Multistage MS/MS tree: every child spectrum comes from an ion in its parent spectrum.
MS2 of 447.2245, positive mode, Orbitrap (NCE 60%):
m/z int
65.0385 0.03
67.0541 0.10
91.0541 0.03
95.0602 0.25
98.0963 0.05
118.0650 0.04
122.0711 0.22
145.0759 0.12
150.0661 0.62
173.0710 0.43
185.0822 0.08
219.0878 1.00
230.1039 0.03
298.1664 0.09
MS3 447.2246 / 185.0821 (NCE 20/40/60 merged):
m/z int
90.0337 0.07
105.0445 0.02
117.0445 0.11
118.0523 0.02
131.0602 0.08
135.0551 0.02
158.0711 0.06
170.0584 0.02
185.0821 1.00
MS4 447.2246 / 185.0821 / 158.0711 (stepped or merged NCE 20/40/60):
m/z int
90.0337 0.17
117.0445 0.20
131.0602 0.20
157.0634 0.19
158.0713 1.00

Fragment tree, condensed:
C23H27N8O2+, minus C13H18N4O2 gives C10H9N4+, minus CHN gives C9H8N3+
1. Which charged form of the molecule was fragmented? [M+H]+
2. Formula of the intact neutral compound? C23H26N8O2
3. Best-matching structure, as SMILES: c1(OCC2CCN(C(=O)c3ccc(-n4nc(C)cc4C)nn3)CC2)ccc2nc(C)cn2n1
